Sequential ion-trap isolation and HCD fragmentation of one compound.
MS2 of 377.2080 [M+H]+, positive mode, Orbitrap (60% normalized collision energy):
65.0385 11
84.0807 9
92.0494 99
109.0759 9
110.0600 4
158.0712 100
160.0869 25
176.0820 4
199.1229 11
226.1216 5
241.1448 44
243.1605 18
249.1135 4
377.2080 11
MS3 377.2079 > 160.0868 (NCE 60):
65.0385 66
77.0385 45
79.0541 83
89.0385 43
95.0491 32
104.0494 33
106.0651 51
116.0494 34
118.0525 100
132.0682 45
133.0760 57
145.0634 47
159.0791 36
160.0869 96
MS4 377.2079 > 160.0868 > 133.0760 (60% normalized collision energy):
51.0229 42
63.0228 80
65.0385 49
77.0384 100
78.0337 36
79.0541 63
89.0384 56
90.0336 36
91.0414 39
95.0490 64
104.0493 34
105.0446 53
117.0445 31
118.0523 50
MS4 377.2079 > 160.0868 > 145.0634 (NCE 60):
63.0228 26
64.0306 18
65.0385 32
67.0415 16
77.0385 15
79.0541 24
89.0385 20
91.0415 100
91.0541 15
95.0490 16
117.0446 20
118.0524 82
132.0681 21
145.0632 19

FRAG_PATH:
C21H25N6O+ -(C12H15N3O)-> C9H10N3+ -(CHN)-> C8H9N2+
C21H25N6O+ -(C12H15N3O)-> C9H10N3+ -(CH3)-> C8H7N3+
Molecular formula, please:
C21H24N6O
Enter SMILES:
Cc1cc(C)c2c(N3CCCCC3)nc(C(=O)NCc3cccnc3)nc2n1
Record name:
5,7-DIMETHYL-4-(PIPERIDIN-1-YL)-N-[(PYRIDIN-3-YL)METHYL]PYRIDO[2,3-D]PYRIMIDINE-2-CARBOXAMIDE
